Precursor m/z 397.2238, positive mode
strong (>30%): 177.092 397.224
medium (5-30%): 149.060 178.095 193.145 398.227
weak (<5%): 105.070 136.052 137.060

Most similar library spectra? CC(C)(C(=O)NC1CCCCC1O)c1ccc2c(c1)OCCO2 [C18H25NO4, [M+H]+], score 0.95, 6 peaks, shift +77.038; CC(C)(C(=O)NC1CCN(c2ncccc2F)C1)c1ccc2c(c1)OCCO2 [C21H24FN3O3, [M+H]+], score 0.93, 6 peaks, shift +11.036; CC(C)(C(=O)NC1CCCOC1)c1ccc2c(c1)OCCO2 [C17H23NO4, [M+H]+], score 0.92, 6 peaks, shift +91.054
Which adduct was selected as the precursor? [M+H]+
Empirical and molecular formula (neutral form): C22H28N4O3
double_bond_equivalents: 11
Structure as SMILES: CC(C)(C(=O)N1CCCC(c2n[nH]c(C3CC3)n2)C1)c1ccc2c(c1)OCCO2
Which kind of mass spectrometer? Bruker timsTOF Pro 2
Which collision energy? stepped 20/40/60 eV
CCS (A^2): 190.9
